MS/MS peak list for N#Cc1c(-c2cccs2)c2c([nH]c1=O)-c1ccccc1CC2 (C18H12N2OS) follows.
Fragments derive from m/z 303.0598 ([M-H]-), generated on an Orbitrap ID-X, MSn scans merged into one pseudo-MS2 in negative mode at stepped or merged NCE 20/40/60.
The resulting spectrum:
minor [≤ 5 %]: 41.998 [CNO-] / 109.041 / 275.065 [C17H11N2S-] / 301.044
intermediate [5–30 %]: 57.975 / 66.035 / 248.054 [C16H10NS-] / 276.049 [C17H10NOS-]
dominant [> 30 %]: 303.059 [C18H11N2OS-]
